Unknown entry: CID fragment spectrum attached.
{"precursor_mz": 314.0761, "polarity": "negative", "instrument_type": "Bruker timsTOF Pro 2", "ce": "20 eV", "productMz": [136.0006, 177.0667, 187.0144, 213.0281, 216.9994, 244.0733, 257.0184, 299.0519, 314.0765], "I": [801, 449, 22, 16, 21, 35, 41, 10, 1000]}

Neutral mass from [M-H]-: 314.0761 + 1.0073 = 315.0834 Da.
Mass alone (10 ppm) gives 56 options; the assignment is C13H12F3N3O3, error +1.0 ppm, RDBE 8.
Product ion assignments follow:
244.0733 C12H10N3O3-, loss of CHF3
177.0667 C9H9N2O2-, loss of C4H2F3NO
136.0006 C4HF3NO-, loss of C9H10N2O2
Structure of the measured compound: 5-hydroxy-N-{2-[5-(trifluoromethyl)-1,2-oxazol-3-yl]propan-2-yl}pyridine-3-carboxamide, C13H12F3N3O3, CC(C)(NC(=O)c1cncc(O)c1)c1cc(C(F)(F)F)on1.
